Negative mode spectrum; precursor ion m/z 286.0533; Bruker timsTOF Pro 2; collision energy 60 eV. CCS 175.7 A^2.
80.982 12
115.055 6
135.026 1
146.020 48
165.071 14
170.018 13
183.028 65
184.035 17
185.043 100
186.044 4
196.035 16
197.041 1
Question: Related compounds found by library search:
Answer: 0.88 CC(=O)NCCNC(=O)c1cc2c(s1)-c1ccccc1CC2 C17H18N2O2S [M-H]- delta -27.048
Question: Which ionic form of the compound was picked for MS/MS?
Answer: [M-H]-
Question: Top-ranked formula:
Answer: C15H13NO3S
Question: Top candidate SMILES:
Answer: O=C(O)CNC(=O)c1cc2c(s1)-c1ccccc1CC2
